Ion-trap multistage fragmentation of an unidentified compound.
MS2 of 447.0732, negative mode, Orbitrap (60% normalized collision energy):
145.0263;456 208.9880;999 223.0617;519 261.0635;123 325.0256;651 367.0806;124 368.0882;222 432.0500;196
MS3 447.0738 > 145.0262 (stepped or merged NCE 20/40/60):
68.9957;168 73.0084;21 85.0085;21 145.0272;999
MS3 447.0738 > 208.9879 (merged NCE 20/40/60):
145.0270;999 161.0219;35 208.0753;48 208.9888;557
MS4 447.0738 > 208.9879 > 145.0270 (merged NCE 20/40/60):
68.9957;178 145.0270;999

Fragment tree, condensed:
C20H14F3N4O3S- -(C13H10N4O3S)-> C7H4F3-
adduct: [M-H]-
formula: C20H15F3N4O3S
smiles: COc1ccc2nc(-c3ccc(NS(=O)(=O)c4cccc(C(F)(F)F)c4)cc3)cn2n1
